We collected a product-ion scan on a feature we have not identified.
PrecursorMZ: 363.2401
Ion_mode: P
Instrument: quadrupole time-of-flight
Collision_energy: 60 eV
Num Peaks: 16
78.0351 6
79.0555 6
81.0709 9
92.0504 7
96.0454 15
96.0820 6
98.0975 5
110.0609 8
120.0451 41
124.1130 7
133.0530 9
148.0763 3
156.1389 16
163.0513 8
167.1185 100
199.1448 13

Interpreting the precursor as [M+H]+ gives M = 363.2401 - 1.0073, i.e. 362.2328 Da.
Mass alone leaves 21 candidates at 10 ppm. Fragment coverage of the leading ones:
C19H30N4O3 +2.9 ppm, 100%
C17H27FN8 -4.0 ppm, 97%
C24H30N2O -8.3 ppm, 92%
Discriminating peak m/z 163.0513: C19H30N4O3 explains as C8H7N2O2+; C17H27FN8 has no candidate.
Going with C19H30N4O3 here - most fragments fit it, +2.9 ppm off, RDBE 7.
Reading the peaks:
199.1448 C10H19N2O2+, loss of C9H12N2O
167.1185 C9H15N2O+, loss of C10H16N2O2
163.0513 C8H7N2O2+, loss of C11H24N2O
156.1389 C9H18NO+, loss of C10H13N3O2
120.0451 C7H6NO+, loss of C12H25N3O2
110.0609 C6H8NO+, loss of C13H23N3O2
96.0454 C5H6NO+, loss of C14H25N3O2
92.0504 C6H6N+, loss of C13H25N3O3
81.0709 C6H9+, loss of C13H22N4O3
Parts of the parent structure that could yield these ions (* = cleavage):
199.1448 *C(=O)NCC1CCN(CCOC)CC1
167.1185 *CCN1CCC(CNC(*)=O)CC1
156.1389 *CC1CCN(CCOC)CC1
110.0609 *C(*)Oc1cccnc1
It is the C19H30N4O3 compound drawn as COCCN1CCC(CNC(=O)N2CCC(Oc3cccnc3)C2)CC1.
